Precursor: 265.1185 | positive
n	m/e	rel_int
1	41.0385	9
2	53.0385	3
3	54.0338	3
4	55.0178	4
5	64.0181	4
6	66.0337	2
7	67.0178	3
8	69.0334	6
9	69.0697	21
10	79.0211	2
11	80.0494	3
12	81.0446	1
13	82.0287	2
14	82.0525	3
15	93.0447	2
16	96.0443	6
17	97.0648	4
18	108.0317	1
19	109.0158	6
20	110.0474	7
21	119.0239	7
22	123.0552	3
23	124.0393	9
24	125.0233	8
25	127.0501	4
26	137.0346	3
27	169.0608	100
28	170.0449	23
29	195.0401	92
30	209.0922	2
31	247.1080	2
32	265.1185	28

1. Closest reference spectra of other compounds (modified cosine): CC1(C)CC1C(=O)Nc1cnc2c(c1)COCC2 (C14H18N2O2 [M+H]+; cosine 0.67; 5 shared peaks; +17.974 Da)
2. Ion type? [M+H]+
3. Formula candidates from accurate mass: C13H16N2O4 (+0.8 ppm), C13H22ClFS (-1.0 ppm), C10H17FN2O5 (-3.5 ppm), C8H17ClN6O2 (+4.1 ppm), C7H17N6O3P (+4.7 ppm); 7 CHNOPSFCl formulas within 5 ppm
4. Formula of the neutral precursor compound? C13H16N2O4
5. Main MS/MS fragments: 195.0401 C8H7N2O4+, 169.0608 C7H9N2O3+, 69.0697 C5H9+
6. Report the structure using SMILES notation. COC(=O)c1cnc(NC(=O)C(C)C2CC2)c(O)c1
7. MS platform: Orbitrap ID-X, MSn scans merged into one pseudo-MS2
8. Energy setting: stepped or merged NCE 20/30/40/60
